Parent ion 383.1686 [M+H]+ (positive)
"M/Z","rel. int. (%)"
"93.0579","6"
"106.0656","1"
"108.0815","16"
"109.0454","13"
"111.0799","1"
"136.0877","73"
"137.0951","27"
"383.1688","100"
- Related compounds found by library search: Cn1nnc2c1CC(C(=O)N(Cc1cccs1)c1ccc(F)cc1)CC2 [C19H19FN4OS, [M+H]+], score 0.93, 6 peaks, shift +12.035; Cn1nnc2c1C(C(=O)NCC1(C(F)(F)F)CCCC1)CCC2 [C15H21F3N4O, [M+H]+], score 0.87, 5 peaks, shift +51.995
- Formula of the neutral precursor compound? C21H20F2N4O
- Annotated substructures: amide, benzene ring, aryl fluoride
- Proposed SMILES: Cn1nnc2c1CC(C(=O)N(Cc1ccccc1F)c1ccc(F)cc1)CC2
- Instrument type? Bruker timsTOF Pro 2
- CE: 20/40/60 eV combined
- Collision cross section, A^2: 188.3
